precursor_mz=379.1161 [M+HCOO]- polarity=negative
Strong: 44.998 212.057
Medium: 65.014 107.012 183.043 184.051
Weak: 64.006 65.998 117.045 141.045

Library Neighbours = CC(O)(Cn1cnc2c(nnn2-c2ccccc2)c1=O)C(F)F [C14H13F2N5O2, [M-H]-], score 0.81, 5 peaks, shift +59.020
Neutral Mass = 334.1178
Candidate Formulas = C17H14N6O2 (+0.2 ppm), C15H27O2PS2 (-3.3 ppm), C11H24FO8P (-4.1 ppm); 40 CHNOPSFCl formulas within 5 ppm
Formula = C17H14N6O2
Precursor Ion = C18H15N6O4-
Fragments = 212.057 C10H6N5O-; 183.043 C8H3N6-
Smiles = O=c1c2nnn(-c3ccccc3)c2ncn1Cc1cnoc1C1CC1
Instrument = Orbitrap ID-X
Collision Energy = stepped or merged NCE 15/20/60
